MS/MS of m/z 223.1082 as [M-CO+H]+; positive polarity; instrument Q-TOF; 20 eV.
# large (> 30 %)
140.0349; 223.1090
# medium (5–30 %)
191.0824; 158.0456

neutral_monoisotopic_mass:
250.0954
Which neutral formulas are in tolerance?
C12H14N2O4 (+1.9 ppm), C13H10N6 (-3.4 ppm), C11H17F2O2P (+9.7 ppm); 16 CHNOPSFCl formulas within 10 ppm
Which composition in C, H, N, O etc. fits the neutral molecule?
C12H14N2O4
Formula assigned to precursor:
C11H15N2O3+
Loss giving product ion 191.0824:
CH4O
Detected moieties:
carboxylic acid; amide
Structure, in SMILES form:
Cc1cc(CC(=O)NC2CC3(C(=O)O)CC23)no1
